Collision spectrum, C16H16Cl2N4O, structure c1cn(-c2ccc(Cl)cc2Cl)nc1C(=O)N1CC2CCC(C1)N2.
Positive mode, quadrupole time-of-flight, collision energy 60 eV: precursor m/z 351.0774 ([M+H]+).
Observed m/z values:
Large (>30%): m/z 238.978 [C10H5Cl2N2O+] / 176.014
Medium (5-30%): m/z 183.972 / 175.006 [C9H4ClN2+] / 149.003 / 147.995 / 144.961 [C6H3Cl2+]
Small (<5%): m/z 204.009 / 172.968 / 171.972 / 141.045 [C9H5N2+] / 140.038 [C9H4N2+] / 108.985 [C6H2Cl+] / 96.081 [C6H10N+]
Ion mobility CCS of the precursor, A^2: 186.1
